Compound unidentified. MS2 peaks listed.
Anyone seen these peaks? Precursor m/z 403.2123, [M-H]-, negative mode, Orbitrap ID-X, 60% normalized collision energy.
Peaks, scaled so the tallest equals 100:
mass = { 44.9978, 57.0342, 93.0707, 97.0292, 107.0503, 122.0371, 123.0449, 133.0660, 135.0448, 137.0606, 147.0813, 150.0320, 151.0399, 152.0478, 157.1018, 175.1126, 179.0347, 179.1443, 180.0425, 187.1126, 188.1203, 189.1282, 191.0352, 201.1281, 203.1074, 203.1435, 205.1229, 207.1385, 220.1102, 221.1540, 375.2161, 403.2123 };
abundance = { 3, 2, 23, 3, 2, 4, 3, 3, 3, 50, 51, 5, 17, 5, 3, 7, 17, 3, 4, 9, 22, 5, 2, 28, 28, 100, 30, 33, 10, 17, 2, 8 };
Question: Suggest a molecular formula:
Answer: C23H32O6
Question: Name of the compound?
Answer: Ustusoic acid A
Question: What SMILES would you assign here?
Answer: CC=CC=CC=CC(=O)OC1C=C(CO)C(O)(C(=O)O)C2(C)CCCC(C)(C)C12
Question: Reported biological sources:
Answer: Aspergillus ustus
